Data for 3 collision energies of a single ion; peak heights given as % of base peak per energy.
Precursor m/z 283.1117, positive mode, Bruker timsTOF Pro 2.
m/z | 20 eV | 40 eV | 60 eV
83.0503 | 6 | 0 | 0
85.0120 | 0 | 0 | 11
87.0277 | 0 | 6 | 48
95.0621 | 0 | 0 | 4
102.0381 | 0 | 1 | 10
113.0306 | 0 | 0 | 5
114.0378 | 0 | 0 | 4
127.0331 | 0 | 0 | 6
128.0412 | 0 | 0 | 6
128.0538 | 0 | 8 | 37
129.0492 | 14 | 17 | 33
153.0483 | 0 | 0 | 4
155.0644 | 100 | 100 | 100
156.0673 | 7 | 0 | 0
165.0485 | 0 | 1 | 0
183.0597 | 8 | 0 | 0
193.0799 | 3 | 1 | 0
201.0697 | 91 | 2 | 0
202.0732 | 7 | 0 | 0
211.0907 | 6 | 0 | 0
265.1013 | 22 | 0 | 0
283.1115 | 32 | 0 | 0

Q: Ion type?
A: [M+H]+
Q: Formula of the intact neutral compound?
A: C13H18N2O3S
Q: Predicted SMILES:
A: Cc1nc(NC(=O)C(C)OC(=O)C2CCC2)sc1C
Q: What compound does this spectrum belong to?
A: 1-[(4,5-dimethyl-1,3-thiazol-2-yl)carbamoyl]ethyl cyclobutanecarboxylate
